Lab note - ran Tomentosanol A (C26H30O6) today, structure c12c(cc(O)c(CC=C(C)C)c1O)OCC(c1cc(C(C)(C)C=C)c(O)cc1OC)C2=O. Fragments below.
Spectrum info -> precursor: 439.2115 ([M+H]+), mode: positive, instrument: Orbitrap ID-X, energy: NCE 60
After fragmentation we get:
mz_array <- c(69.0698, 79.0541, 91.0541, 93.0698, 105.0698, 119.0491, 119.0855, 121.0647, 133.0648, 135.0441, 137.0597, 145.1013, 149.0597, 157.1011, 163.0754, 165.0183, 173.0965, 175.1122, 187.1121, 205.1225)
intensity_array <- c(0.04, 0.08, 0.14, 0.05, 0.16, 0.16, 0.08, 0.10, 0.14, 0.04, 0.09, 0.05, 0.30, 0.05, 0.50, 0.05, 0.11, 0.06, 0.04, 1.00)
annotation <- c("C5H9+", "C6H7+", "C7H7+", "C7H9+", "C8H9+", "C8H7O+", "C9H11+", "C8H9O+", "C9H9O+", "C8H7O2+", "C8H9O2+", "C11H13+", "C9H9O2+", "C12H13+", "C10H11O2+", "C8H5O4+", "C12H13O+", "C12H15O+", "C13H15O+", "C13H17O2+")
